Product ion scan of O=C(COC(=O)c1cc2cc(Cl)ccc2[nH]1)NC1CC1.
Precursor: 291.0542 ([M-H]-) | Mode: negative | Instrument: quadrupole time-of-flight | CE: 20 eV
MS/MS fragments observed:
> mz=233.0492 | rel_int=100
> mz=194.0020 | rel_int=28
> mz=150.0118 | rel_int=17
> mz=291.0547 | rel_int=11
> mz=208.0179 | rel_int=8
